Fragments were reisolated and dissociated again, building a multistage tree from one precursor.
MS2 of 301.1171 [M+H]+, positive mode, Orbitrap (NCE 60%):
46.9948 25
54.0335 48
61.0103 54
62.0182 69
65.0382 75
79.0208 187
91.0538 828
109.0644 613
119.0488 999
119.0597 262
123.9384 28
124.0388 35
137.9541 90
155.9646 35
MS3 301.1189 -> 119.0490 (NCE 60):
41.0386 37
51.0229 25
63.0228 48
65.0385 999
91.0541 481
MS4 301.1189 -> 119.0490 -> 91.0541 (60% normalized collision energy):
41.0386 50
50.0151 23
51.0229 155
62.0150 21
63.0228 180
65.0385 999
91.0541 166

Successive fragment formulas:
C16H17N2O4+ -(C8H10N2O3)-> C8H7O+ -(CO)-> C7H7+
{"formula": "C16H16N2O4", "smiles": "CC(=NNC(=O)c1cccc(C)c1)c1c(O)cc(C)oc1=O"}
